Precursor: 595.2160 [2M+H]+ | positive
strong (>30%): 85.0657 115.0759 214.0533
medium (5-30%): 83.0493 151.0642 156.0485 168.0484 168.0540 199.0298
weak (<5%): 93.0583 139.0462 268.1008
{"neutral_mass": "297.1035", "formula": "C14H19NO4S", "fragments": "214.0533 C9H12NO3S+; 168.0484 C8H10NOS+; 156.0485 C7H10NOS+; 151.0642 C8H9NO2+; 115.0759 C6H11O2+; 93.0583 C6H7N+; 85.0657 C5H9O+; 83.0493 C5H7O+", "smiles": "CS(=O)c1cccc(NC(=O)COCC2CCCO2)c1", "instrument": "Bruker timsTOF Pro 2", "collision_energy": "60 eV", "ccs": "236.6"}
